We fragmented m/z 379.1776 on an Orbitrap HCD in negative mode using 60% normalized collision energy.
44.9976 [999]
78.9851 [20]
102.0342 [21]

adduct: [M+HCOO]-
neutral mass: 334.1794
formula: C20H22N4O
smiles: N#Cc1ccc(CCC(=O)NCC2CCCN2c2ccccn2)cc1
